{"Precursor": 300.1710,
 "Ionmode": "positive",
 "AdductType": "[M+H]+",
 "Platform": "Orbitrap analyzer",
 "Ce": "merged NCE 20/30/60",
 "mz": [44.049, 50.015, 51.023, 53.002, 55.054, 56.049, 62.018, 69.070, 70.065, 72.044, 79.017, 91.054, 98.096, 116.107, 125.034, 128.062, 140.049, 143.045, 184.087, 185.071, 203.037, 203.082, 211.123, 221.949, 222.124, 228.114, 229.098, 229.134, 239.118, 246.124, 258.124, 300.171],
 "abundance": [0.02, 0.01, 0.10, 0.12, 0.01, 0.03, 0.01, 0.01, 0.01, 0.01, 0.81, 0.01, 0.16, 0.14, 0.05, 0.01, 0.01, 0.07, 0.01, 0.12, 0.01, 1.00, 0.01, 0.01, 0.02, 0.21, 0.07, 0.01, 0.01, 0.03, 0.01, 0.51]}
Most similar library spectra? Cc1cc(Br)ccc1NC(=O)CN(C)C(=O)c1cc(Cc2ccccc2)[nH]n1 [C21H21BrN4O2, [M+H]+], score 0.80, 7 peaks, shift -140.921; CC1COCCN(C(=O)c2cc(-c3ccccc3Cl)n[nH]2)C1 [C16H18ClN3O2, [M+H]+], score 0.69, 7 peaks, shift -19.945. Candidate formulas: C8H23FN7O2P (+0.8 ppm), C17H21N3O2 (+1.2 ppm), C12H24F3N3S (-1.9 ppm), C16H26ClNO2 (-5.0 ppm); 12 CHNOPSFCl formulas within 5 ppm. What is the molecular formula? C17H21N3O2. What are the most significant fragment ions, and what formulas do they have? 228.114 C13H14N3O+, 203.082 C11H11N2O2+, 116.107 C6H14NO+, 98.096 C6H12N+, 79.017 C5H3O+. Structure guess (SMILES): CCC1CN(C(=O)c2cc(Cc3ccccc3)[nH]n2)CCO1.
